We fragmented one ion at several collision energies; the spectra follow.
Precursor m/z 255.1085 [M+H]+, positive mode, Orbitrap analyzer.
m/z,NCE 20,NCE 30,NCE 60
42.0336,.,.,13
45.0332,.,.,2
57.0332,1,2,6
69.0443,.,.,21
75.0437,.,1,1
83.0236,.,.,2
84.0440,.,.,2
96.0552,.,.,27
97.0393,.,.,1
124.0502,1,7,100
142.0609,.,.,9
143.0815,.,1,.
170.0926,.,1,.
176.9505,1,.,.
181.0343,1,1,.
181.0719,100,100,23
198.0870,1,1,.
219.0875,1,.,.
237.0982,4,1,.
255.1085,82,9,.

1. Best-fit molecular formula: C10H14N4O4
2. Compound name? dyphylline
3. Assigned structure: Cn1c(=O)c2c(ncn2CC(O)CO)n(C)c1=O
4. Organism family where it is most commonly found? Rutaceae
